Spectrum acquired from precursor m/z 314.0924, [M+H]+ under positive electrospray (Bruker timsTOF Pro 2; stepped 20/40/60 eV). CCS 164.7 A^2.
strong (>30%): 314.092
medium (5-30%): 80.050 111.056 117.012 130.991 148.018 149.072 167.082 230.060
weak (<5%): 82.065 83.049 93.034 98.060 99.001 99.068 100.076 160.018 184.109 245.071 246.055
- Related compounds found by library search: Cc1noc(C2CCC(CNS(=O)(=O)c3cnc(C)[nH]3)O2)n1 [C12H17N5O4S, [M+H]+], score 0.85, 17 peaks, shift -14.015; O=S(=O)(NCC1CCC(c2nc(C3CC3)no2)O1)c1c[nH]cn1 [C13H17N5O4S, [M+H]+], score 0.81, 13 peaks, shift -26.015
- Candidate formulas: C11H15N5O4S (+2.1 ppm), C9H17FN3O6P (+3.9 ppm), C7H8F5N9 (+9.1 ppm); 55 CHNOPSFCl formulas within 10 ppm
- Which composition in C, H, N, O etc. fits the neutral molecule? C11H15N5O4S
- MS2 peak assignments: 230.060 C8H12N3O3S+; 184.109 C8H14N3O2+; 167.082 C8H11N2O2+; 160.018 C4H6N3O2S+; 149.072 C8H9N2O+; 130.991 C3H3N2O2S+; 111.056 C5H7N2O+; 80.050 C5H6N+
- Structural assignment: n1c(C)noc1C1CCC(CNS(=O)(=O)c2c[nH]cn2)O1
